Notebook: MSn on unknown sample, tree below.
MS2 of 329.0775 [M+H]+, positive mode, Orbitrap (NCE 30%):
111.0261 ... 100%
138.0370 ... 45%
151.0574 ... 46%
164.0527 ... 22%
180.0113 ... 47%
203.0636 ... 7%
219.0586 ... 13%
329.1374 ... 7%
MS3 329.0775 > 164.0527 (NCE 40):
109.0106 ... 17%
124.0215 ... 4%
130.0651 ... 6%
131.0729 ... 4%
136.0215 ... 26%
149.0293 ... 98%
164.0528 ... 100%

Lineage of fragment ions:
C17H17N2OS2+ -(C8H7NOS)-> C9H10NS+
Predicted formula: C17H16N2OS2. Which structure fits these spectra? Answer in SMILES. O=C(c1nc2ccccc2s1)N(CCc1cccs1)C1CC1.
